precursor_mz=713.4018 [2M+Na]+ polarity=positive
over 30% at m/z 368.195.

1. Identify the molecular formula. C19H27N3O3
2. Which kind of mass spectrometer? Bruker timsTOF Pro 2
3. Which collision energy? 20 eV
4. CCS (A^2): 263.5
